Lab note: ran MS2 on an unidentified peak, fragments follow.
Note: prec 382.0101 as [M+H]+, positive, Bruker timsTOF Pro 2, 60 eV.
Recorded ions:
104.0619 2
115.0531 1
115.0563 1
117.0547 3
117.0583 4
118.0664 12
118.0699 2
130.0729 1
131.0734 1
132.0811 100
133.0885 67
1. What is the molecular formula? C16H16BrNO3S
2. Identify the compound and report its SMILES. COc1ccc(Br)cc1S(=O)(=O)N1CCCc2ccccc21
